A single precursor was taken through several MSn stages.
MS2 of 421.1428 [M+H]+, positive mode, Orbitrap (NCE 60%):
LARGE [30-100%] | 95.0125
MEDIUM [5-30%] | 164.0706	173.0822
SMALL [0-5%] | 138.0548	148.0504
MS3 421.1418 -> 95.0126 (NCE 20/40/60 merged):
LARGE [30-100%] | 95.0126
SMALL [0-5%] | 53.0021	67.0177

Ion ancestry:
C21H18FN6O3+ -(C16H15FN6O)-> C5H3O2+
Question: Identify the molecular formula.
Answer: C21H17FN6O3
Question: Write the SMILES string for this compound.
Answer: n1cncc(-c2nc(-c3ccccc3F)no2)c1N1CCN(C(=O)c2ccco2)CC1
